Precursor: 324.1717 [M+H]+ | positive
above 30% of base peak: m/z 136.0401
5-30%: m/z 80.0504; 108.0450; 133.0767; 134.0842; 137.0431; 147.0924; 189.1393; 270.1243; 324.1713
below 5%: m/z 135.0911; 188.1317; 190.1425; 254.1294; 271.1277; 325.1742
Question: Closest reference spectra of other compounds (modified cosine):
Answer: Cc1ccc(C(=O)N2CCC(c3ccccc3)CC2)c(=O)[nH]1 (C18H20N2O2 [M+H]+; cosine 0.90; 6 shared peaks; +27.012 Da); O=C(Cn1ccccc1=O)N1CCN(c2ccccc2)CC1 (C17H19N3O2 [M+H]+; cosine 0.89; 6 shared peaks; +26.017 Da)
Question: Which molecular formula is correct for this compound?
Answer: C19H21N3O2
Question: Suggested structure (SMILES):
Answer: c1ccc2c(c1)N(CC1CC1)CCN2C(=O)c1ccc(C)[nH]c1=O
Question: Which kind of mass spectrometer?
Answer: Bruker timsTOF Pro 2
Question: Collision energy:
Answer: stepped 20/40/60 eV
